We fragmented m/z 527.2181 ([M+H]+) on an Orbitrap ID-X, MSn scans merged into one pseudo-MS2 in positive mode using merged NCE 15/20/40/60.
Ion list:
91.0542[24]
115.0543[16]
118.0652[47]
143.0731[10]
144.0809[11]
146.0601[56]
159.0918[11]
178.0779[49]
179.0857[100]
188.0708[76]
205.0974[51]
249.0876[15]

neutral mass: 526.2104
candidate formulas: C37H28F2O (0.0 ppm), C31H30N2O6 (+0.8 ppm), C20H39Cl2F3N4O2S (-2.8 ppm), C22H36ClFN2O9 (+2.8 ppm), C27H36ClFO7 (-4.8 ppm); 209 CHNOPSFCl formulas within 5 ppm
formula: C31H30N2O6
precursor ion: C31H31N2O6+
rdbe: 18
groups: carboxylic acid, carbamate, benzene ring, indole
smiles: CC(C)(C)OC(=O)n1cc(CC(NC(=O)OCC2c3ccccc3-c3ccccc32)C(=O)O)c2ccccc21
name: Fmoc-D-Trp(Boc)-OH
